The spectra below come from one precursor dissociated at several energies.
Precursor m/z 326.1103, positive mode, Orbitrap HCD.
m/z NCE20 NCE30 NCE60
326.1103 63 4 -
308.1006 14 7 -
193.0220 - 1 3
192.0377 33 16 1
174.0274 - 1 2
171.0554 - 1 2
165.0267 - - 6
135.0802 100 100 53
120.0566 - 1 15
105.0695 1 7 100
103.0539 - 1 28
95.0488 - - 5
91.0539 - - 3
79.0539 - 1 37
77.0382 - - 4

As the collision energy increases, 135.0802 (C9H11O+) gives way to 105.0695 (C8H9+) as the dominant ion.
1. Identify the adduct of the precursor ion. [M+H]+
2. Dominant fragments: 308.1006 C15H13F3N3O+; 192.0377 C6H5F3N3O+; 135.0802 C9H11O+; 105.0695 C8H9+; 103.0539 C8H7+; 79.0539 C6H7+
3. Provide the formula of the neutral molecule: C15H14F3N3O2
4. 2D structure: COc1cccc(CCNC(=O)c2nccc(C(F)(F)F)n2)c1
